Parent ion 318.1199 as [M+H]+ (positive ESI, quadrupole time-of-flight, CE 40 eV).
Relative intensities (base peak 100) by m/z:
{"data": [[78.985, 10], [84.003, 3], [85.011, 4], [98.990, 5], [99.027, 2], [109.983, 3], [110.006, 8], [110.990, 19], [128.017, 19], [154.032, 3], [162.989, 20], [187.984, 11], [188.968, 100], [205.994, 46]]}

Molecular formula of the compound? C14H23NO3S2
2D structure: CCC(C)N(C(=O)c1cc(S(C)(=O)=O)cs1)C(C)CC
